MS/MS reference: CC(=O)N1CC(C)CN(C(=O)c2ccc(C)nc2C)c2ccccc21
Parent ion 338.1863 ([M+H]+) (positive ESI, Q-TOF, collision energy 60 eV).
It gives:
134.060 0.12
106.066 1.00
79.055 0.30
77.039 0.29
Ion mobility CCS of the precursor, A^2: 177.5
